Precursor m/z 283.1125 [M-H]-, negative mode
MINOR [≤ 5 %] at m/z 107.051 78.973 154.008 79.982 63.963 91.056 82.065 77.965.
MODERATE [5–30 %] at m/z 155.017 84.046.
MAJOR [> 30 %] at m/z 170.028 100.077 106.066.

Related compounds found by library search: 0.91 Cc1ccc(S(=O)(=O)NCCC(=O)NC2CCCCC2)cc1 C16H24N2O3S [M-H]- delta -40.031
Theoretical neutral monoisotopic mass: 284.1195
Q: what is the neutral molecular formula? C13H20N2O3S
Give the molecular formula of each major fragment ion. 170.028 C7H8NO2S-, 155.017 C7H7O2S-, 100.077 C5H10NO-, 84.046 C4H6NO-, 78.973 HNO2S-
Give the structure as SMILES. Cc1ccc(S(=O)(=O)NCCC(=O)NC(C)C)cc1
Any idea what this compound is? 3-(4-methylbenzenesulfonamido)-N-(propan-2-yl)propanamide
MS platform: Bruker timsTOF Pro 2
Collision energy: 40 eV
CCS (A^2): 168.8
